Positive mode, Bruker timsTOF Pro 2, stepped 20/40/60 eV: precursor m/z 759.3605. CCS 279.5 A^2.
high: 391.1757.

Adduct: [2M+Na]+
Formula: C20H24N4O3
